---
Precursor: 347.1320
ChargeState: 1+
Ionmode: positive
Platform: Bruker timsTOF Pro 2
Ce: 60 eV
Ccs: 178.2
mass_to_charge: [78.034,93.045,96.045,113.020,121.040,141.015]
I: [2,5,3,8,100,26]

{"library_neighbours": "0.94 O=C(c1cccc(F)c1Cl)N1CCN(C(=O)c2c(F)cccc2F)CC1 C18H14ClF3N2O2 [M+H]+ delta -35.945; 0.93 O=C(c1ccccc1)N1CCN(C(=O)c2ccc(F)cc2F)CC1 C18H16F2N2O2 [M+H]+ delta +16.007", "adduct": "[M+H]+", "neutral_mass": "346.1241", "formula": "C17H16F2N4O2", "rdbe": "11", "groups": "amide; urea; benzene ring; pyridine; piperazine; aryl fluoride", "name": "4-(2,4-difluorobenzoyl)-N-(pyridin-4-yl)piperazine-1-carboxamide", "smiles": "O=C(Nc1ccncc1)N1CCN(C(=O)c2ccc(F)cc2F)CC1"}
